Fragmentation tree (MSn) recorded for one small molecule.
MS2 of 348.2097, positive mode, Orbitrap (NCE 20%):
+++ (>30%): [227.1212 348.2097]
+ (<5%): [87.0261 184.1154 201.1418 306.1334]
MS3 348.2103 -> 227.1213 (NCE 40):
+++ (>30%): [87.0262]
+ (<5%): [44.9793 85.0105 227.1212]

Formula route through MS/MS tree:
C19H30N3OS+ -(C8H11N)-> C11H19N2OS+
ADDUCT	[M+H]+
FORMULA	C19H29N3OS
SMILES	Cc1ccc(NC(=O)NCC2CCN(C3CCSC3)CC2)cc1C
